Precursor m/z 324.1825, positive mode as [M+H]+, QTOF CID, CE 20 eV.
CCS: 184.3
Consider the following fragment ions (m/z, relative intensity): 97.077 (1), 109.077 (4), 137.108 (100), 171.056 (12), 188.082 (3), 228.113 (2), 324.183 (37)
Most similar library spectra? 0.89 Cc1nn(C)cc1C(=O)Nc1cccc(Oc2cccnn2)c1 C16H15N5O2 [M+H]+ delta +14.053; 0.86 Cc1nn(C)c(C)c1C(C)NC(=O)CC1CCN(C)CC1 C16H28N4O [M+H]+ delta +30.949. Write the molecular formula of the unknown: C18H21N5O. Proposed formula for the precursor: C18H22N5O+. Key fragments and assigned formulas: 171.056 C10H7N2O+, 137.108 C8H13N2+, 109.077 C6H9N2+. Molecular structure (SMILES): c1ccccc1-c1n[nH]cc1C(=O)NC(CC)c1cnn(CC)c1.
